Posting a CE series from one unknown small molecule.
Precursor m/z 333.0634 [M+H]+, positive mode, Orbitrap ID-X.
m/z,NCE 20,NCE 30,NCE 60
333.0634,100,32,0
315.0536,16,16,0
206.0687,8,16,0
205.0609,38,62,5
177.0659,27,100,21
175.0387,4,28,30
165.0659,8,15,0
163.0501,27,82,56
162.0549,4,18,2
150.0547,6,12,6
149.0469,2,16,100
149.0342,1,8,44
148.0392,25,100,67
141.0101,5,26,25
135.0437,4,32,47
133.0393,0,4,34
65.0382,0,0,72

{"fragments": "315.0536 C16H12ClN2O3+, 206.0687 C10H10N2O3+, 205.0609 C10H9N2O3+, 177.0659 C9H9N2O2+, 165.0659 C8H9N2O2+, 163.0501 C8H7N2O2+, 162.0549 C9H8NO2+, 150.0547 C8H8NO2+", "formula": "C16H13ClN2O4", "smiles": "O1COc2ccc(C=NNC(=O)COc3cccc(Cl)c3)cc21"}
